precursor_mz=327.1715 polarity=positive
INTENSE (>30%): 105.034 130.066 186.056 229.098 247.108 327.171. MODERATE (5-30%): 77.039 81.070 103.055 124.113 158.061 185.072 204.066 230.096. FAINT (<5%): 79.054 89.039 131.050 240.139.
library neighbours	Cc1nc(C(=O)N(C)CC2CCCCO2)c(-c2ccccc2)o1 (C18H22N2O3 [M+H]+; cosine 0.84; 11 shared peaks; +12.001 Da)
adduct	[M+H]+
candidate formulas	C19H22N2O3 (+3.6 ppm), C19H22F4 (-4.7 ppm), C11H26N4O5S (+5.6 ppm), C14H28F2N2S2 (-6.1 ppm), C13H23N6O2P (+6.8 ppm); 39 CHNOPSFCl formulas within 10 ppm
formula	C19H22N2O3
smiles	Cc1nc(C(=O)N2CCOC3(CCCC3)C2)c(-c2ccccc2)o1
name	9-(2-methyl-5-phenyl-1,3-oxazole-4-carbonyl)-6-oxa-9-azaspiro[4.5]decane
instrument	Bruker timsTOF Pro 2
collision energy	20/40/60 eV combined
ccs	175.9
